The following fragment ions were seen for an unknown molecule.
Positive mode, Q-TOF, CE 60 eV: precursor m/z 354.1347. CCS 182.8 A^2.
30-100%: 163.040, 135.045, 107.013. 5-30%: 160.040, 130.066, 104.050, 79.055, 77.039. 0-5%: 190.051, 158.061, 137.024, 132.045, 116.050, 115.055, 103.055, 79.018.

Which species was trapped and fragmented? [M+H]+. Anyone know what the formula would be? C20H19NO5. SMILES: COC(=O)c1cccc2c1CCCN2C(=O)c1ccc2c(c1)OCCO2.
